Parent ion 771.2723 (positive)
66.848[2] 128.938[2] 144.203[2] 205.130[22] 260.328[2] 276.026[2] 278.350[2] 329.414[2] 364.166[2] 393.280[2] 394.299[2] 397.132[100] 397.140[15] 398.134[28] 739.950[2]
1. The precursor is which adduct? [2M+Na]+
2. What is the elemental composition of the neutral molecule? C18H22N4O3S
3. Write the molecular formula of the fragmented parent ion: C36H44N8NaO6S2+
4. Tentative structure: CSc1[nH]c(=O)c(C(=O)NC2CCC(C(=O)N3CCCC3)C2)cc1C#N
5. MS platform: Bruker timsTOF Pro 2
6. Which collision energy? 40 eV
7. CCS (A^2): 273.1
